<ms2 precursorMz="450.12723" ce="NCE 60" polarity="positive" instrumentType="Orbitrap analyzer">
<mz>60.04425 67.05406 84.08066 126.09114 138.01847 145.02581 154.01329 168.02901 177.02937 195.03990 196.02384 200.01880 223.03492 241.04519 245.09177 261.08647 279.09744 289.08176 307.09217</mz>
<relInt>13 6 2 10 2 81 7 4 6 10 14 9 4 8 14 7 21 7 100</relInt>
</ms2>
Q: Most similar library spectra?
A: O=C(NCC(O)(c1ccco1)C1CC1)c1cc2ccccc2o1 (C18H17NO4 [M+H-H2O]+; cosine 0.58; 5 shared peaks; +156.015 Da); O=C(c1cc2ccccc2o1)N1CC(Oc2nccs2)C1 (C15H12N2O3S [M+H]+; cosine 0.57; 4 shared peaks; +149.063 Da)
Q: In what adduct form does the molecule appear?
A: [M+H]+
Q: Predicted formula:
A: C21H18F3N3O5
Q: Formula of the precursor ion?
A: C21H19F3N3O5+
Q: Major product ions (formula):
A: 245.09177 C13H13N2O3+; 145.02581 C7H4F3+; 60.04425 C2H6NO+
Q: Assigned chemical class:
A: Pyridinecarboxylic acids and derivatives
Q: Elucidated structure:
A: O=C(NCc1c(F)cc(F)cc1F)c1cn2c(c(O)c1=O)C(=O)N1C3CCC(C3)OC1C2
Q: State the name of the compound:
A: Bictegravir
